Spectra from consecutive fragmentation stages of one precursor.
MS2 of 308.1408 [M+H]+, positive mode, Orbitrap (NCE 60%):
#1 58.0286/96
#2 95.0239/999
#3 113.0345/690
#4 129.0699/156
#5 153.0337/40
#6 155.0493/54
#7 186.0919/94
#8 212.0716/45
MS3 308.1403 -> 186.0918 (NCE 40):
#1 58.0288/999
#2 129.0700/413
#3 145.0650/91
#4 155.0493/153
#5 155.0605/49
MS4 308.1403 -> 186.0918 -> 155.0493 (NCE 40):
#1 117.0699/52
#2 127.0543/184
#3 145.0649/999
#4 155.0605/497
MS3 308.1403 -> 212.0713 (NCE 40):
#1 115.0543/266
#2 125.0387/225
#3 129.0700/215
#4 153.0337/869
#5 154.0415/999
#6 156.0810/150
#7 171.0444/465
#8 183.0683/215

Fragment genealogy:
C18H18N3O2+ -(C6H6N2O)-> C12H12NO+ -(CH5N)-> C11H7O+
C18H18N3O2+ -(C5H8N2)-> C13H10NO2+
What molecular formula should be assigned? C18H17N3O2
How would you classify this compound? Naphthalenecarboxylic acids and derivatives
Translate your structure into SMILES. CNC(=O)c1ccc2cc(C3(O)CCn4cncc43)ccc2c1
What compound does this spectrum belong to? Orteronel
